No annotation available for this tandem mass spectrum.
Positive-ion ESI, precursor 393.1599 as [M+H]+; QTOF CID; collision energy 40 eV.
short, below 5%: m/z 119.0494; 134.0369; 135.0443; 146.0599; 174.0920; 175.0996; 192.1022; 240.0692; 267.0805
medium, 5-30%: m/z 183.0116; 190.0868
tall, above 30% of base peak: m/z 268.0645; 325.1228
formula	C18H24N4O4S
smiles	O=S(=O)(c1ccc(C)c(C(=O)NCCCn2ccnc2)c1)N1CCOCC1
